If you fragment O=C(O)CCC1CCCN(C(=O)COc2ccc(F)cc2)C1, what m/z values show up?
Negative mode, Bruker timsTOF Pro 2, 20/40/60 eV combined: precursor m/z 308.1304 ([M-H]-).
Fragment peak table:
91.019:3[C6H3O-] 95.030:3[C6H4F-] 111.025:57[C6H4FO-] 123.025:4[C7H4FO-] 151.020:9[C8H4FO2-] 156.103:28[C8H14NO2-] 206.135:4[C13H17FN-] 308.130:100[C16H19FNO4-]
Ion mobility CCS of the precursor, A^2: 243.8
